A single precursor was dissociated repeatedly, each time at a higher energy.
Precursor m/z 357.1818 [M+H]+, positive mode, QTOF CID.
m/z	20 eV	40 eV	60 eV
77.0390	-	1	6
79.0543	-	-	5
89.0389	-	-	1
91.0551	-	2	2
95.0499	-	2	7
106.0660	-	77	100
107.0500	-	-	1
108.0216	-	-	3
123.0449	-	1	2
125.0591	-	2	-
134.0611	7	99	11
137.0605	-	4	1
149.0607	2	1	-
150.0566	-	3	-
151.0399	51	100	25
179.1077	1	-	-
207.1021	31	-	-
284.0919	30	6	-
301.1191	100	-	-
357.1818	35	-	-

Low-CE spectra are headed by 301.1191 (C16H17N2O4+); high-CE spectra are headed by 106.0660 (C7H8N+).
- For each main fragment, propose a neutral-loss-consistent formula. 301.1191 C16H17N2O4+, 284.0919 C16H14NO4+, 207.1021 C12H15O3+, 151.0399 C8H7O3+, 134.0611 C8H8NO+, 106.0660 C7H8N+
- Best-fit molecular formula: C20H24N2O4
- Molecular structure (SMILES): COc1ccc(C(=O)NCc2ccc(C(N)=O)cc2)c(OCC(C)C)c1
- Identified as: N-[(4-carbamoylphenyl)methyl]-4-methoxy-2-(2-methylpropoxy)benzamide
